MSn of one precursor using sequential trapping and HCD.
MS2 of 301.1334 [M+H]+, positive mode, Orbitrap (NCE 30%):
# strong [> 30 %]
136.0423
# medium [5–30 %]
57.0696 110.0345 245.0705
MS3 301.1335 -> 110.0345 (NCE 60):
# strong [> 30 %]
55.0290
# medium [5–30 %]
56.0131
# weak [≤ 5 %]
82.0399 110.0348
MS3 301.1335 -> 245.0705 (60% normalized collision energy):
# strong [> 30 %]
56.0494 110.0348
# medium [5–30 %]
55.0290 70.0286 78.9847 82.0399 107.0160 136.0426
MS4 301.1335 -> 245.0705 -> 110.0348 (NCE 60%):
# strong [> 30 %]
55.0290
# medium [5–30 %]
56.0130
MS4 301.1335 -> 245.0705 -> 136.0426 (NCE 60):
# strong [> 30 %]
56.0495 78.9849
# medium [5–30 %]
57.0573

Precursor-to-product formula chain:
C12H21N4O3S+ -(C8H17NO2S)-> C4H4N3O+
C12H21N4O3S+ -(C4H8)-> C8H13N4O3S+ -(C4H9NO2S)-> C4H4N3O+
C12H21N4O3S+ -(C4H8)-> C8H13N4O3S+ -(C4H3N3O)-> C4H10NO2S+
Formula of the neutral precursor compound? C12H20N4O3S
What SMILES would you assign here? CC(C)(C)n1cc(NC(=O)N2CCS(=O)(=O)CC2)cn1
